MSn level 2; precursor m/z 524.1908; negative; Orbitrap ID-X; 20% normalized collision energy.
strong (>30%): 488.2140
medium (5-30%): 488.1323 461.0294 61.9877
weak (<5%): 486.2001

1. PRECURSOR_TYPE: [M+Cl]-
2. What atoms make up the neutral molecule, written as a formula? C26H30F3N3O3
3. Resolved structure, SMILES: CC1CC(n2c(Nc3ccc(OC(F)(F)F)cc3)nc3cc(CCC(=O)O)ccc32)CC(C)(C)C1
